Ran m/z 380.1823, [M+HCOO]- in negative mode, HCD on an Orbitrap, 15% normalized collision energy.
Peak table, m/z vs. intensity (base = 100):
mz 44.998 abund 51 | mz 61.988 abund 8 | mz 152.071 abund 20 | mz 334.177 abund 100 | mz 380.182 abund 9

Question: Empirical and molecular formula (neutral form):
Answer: C17H25N3O4
Question: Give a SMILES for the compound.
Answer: COc1cc(NC(=O)NC2CN(C3CCOCC3)C2)cc(OC)c1
